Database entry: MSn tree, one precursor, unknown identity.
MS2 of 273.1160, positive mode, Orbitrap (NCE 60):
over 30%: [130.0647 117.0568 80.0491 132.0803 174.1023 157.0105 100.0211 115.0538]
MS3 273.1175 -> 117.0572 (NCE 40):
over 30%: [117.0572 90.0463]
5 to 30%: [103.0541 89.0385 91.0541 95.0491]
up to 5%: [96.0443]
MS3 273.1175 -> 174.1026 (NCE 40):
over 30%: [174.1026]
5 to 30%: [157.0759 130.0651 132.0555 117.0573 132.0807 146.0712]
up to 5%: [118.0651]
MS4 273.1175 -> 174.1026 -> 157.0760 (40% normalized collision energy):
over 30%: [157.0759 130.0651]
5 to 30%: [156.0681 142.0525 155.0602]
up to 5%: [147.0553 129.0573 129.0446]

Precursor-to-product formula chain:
C14H17N4S+ -(C6H10N3S)-> C8H7N+
Q: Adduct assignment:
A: [M+H]+
Q: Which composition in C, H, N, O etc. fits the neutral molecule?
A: C14H16N4S
Q: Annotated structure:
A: c1cncc(C2CCCN2c2nc(C3CC3)ns2)c1
